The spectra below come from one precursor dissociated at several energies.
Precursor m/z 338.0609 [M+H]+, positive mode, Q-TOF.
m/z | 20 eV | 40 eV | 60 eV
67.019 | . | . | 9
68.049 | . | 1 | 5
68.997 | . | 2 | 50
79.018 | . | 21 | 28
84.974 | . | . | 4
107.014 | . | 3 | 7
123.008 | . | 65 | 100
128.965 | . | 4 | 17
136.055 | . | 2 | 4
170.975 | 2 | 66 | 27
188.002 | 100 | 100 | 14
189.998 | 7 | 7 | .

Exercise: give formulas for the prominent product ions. 79.018 C5H3O+
Which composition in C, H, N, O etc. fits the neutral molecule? C14H12FN3O4S
Best-matching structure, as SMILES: Cc1ccc(-c2noc(-c3cc(S(N)(=O)=O)c(C)o3)n2)cc1F
